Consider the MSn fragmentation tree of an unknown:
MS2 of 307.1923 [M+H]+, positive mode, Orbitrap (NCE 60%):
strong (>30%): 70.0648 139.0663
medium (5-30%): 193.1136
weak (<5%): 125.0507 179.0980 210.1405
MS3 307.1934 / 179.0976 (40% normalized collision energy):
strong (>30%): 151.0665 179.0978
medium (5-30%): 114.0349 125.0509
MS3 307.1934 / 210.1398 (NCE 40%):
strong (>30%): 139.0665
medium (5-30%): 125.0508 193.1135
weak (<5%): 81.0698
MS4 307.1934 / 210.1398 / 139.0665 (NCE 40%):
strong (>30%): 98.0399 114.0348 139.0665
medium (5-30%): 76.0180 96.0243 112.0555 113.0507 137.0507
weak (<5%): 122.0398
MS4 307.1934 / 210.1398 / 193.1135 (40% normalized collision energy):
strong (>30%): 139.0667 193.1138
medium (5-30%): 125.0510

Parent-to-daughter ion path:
C16H24FN4O+, minus C6H12N2O gives C10H12FN2+
C16H24FN4O+, minus C5H7NO gives C11H17FN3+, minus C4H9N gives C7H8FN2+
C16H24FN4O+, minus C5H7NO gives C11H17FN3+, minus H3N gives C11H14FN2+
Formula	C16H23FN4O
Smiles	O=C(NCC1CCCN(c2ccc(F)cn2)C1)C1CCCN1
